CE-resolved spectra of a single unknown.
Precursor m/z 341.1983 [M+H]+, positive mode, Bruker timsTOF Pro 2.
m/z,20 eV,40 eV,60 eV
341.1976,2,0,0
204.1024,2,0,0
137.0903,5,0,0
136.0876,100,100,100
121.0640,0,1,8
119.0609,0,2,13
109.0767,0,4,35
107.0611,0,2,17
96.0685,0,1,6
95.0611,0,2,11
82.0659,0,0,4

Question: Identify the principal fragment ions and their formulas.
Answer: 136.0876 C7H10N3+, 119.0609 C7H7N2+, 107.0611 C6H7N2+, 95.0611 C5H7N2+
Question: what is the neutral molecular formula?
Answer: C19H24N4O2
Question: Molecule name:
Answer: 5-{[2-(2,3-dihydro-1,4-benzodioxin-5-yl)pyrrolidin-1-yl]methyl}-N,N-dimethylpyrimidin-2-amine
Question: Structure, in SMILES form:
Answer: CN(C)c1ncc(CN2CCCC2c2cccc3c2OCCO3)cn1
